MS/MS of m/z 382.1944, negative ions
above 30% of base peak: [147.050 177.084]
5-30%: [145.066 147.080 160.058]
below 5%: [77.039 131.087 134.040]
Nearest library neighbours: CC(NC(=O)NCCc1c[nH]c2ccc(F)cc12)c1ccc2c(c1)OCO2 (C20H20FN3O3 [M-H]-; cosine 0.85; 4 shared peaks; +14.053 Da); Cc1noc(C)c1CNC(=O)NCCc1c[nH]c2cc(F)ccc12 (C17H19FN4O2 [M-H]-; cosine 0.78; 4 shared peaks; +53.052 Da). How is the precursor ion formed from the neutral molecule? [M-H]-. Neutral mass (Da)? 383.2009. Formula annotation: C22H26FN3O2. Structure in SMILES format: CC(CO)(CNC(=O)NCCc1c[nH]c2ccc(F)cc12)Cc1ccccc1. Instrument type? Bruker timsTOF Pro 2. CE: 60 eV. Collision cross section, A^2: 189.1.
